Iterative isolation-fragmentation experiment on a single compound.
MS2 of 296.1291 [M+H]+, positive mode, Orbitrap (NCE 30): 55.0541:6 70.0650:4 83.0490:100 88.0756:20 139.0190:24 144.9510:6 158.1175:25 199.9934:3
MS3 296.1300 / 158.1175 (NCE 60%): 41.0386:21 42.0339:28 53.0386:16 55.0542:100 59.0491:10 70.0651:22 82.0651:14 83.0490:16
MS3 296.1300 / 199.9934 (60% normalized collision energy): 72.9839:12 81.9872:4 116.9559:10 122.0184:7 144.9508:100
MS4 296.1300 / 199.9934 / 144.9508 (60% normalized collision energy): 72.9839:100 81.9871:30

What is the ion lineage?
C15H19FNO4+, minus C7H3FO2 gives C8H16NO2+
Question: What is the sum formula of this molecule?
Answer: C15H18FNO4
Question: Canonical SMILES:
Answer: c1cc(O)c(C(=O)N2CC(C)OC3(CCOC3)C2)c(F)c1
